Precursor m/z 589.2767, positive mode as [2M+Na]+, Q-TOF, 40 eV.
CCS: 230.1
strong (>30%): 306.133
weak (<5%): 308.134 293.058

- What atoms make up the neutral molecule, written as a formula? C15H17N5O
